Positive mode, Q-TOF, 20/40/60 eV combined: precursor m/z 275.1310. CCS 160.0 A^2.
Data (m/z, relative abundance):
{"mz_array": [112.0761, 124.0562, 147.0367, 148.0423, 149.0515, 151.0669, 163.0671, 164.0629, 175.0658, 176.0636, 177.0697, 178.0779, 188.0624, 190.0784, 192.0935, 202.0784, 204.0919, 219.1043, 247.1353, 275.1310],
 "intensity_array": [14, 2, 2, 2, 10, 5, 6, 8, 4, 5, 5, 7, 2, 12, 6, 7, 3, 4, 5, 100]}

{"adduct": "[M+H]+", "fragments": "202.0784 C11H9FN3+; 190.0784 C10H9FN3+; 164.0629 C8H7FN3+; 149.0515 C8H6FN2+; 112.0761 C6H10NO+", "formula": "C14H15FN4O", "smiles": "CC1C(=O)N(C)CCN1c1ncnc2c(F)cccc12"}
